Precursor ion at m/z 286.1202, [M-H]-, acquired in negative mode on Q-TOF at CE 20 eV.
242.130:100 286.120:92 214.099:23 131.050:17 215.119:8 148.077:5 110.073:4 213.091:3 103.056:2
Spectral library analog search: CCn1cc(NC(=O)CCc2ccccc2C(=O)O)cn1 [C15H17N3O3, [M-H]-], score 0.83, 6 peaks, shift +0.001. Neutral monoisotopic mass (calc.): 287.1270. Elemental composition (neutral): C15H17N3O3. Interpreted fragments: 242.130 C14H16N3O-; 214.099 C12H12N3O-; 131.050 C9H7O-. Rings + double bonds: 9. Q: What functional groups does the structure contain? carboxylic acid; amide; benzene ring; pyrazole. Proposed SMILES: CCn1cc(NC(=O)CCc2ccc(C(=O)O)cc2)cn1.
